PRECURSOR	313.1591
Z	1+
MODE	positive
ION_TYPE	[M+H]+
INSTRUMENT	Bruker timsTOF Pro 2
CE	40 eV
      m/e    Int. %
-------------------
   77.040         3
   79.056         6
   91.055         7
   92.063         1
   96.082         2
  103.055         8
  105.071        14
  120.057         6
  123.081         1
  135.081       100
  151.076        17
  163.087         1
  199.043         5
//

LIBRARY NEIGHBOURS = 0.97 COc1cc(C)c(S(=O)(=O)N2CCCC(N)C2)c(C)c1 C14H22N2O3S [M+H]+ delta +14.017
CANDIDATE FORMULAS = C13H18F2N6O (+2.6 ppm), C15H24N2O3S (+3.4 ppm), C12H22F2N2O5 (+6.9 ppm); 35 CHNOPSFCl formulas within 10 ppm
FORMULA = C15H24N2O3S
FRAGMENTS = 199.043 C9H11O3S+; 135.081 C9H11O+; 120.057 C8H8O+; 105.071 C8H9+; 103.055 C8H7+; 91.055 C7H7+; 79.056 C6H7+
SMILES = COc1cc(C)c(S(=O)(=O)N2CCC(CN)CC2)cc1C
